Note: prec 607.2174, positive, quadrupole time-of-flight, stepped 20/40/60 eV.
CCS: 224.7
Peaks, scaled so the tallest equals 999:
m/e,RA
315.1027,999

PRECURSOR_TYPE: [2M+Na]+
What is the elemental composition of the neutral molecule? C14H14F2N4O
MS2 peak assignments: 315.1027 C14H14F2N4NaO+
